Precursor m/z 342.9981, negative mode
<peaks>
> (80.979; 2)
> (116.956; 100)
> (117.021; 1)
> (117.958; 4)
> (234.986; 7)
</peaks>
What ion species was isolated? [M-H]-. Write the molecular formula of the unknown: C13H13ClN2O3S2. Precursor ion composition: C13H12ClN2O3S2-. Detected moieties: amide; sulfonamide; benzene ring; thiophene; aryl chloride. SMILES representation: CN(C)S(=O)(=O)c1ccc(NC(=O)c2cc(Cl)cs2)cc1. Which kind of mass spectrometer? Bruker timsTOF Pro 2. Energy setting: 40 eV. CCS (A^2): 177.8.
